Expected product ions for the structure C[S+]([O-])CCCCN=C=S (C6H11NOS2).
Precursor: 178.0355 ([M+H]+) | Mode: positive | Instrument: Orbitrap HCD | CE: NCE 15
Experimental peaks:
55.054	13 (C4H7+)
71.990	7 (C2H2NS+)
79.021	2 (C2H7OS+)
114.037	100 (C5H8NS+)
119.052	13 (C5H11OS+)
178.036	4 (C6H12NOS2+)
